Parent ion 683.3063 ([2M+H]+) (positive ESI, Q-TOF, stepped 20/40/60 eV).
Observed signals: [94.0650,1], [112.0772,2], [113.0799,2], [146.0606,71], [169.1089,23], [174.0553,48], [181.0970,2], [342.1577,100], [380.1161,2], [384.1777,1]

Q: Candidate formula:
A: C17H19N5O3
Q: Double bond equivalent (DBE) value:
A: 11
Q: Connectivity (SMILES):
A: COC1CN(C(=O)CN2Cc3ccccc3C2=O)CC1c1c[nH]nn1
